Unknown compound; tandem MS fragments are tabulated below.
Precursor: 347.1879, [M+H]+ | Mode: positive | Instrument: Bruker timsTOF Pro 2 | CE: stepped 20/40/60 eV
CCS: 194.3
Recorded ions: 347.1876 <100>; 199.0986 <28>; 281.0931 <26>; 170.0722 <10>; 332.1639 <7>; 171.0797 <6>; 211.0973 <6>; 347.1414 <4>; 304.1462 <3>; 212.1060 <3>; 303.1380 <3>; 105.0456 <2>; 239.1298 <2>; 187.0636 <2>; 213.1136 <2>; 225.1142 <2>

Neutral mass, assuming [M+H]+: 347.1879 - 1.0073 = 346.1806 Da.
42 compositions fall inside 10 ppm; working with C21H22N4O (+3.6 ppm; RDBE 13).
Explaining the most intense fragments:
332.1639 C20H20N4O+, loss of a methyl radical (CH3)
304.1462 C19H18N3O+, loss of C2H5N
211.0973 C12H11N4+, loss of C9H12O
199.0986 C11H11N4+, loss of C10H12O
170.0722 C10H8N3+, loss of C11H15NO
Portions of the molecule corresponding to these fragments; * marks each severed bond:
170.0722 *c1cc(C)nc(-c2ccncc2)n1
Record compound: 4-[3-(4-methoxyphenyl)pyrrolidin-1-yl]-6-methyl-2-(pyridin-4-yl)pyrimidine [C21H22N4O] COc1ccc(C2CCN(c3cc(C)nc(-c4ccncc4)n3)C2)cc1
